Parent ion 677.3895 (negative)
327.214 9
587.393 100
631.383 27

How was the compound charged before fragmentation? [M+HCOO]-. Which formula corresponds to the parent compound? C36H56O9. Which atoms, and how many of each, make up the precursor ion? C37H57O11-. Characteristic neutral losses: CH2O2 (formic acid from the adduct) to 631.383. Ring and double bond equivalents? 9. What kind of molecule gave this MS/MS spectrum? Prenol lipids / Terpene glycosides. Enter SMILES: CC1OC(OC2CCC3(C)C(CCC4(C)C3CC=C3C5CC(C)(C)CCC5(C(=O)O)CCC34C(=O)O)C2(C)C)C(O)C(O)C1O. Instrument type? Orbitrap ID-X. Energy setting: NCE 15%.
